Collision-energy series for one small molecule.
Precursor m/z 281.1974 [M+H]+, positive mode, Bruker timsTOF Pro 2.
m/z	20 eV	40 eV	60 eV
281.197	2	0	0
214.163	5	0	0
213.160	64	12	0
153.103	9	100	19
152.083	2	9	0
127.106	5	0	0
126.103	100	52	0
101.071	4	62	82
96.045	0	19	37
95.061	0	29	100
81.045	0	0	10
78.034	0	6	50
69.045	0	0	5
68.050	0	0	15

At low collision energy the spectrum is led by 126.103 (C6H12N3+); at high energy, 95.061 (C5H7N2+) takes over.
Q: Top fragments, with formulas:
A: 213.160 C11H21N2O2+; 153.103 C8H13N2O+; 126.103 C6H12N3+; 101.071 C4H9N2O+; 96.045 C5H6NO+; 95.061 C5H7N2+; 81.045 C4H5N2+; 78.034 C5H4N+
Q: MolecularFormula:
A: C14H24N4O2
Q: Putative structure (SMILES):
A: CC(C)OC1CC(NC(=O)N(C)CCn2cccn2)C1
